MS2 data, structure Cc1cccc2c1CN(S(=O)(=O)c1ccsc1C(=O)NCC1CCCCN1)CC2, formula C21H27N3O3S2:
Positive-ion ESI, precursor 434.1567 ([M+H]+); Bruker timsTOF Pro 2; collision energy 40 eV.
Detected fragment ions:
strong (>30%): 98.0972 [C6H12N+] 287.0522 417.1317 [C21H25N2O3S2+]
medium (5-30%): 81.0704 [C6H9+] 146.0974 [C10H12N+] 208.0800 [C11H14NOS+] 269.0420 272.0414 [C11H14NO3S2+] 320.0412 [C15H14NO3S2+] 416.1470 [C21H26N3O2S2+] 434.1577 [C21H28N3O3S2+]
weak (<5%): 84.0815 [C5H10N+] 141.1031 [C7H13N2O+] 145.0890 [C10H11N+] 148.1132 [C10H14N+] 174.9526 [C5H3O3S2+] 256.0796 270.0258 [C11H12NO3S2+] 292.0468 [C14H14NO2S2+]
CCS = 196.1
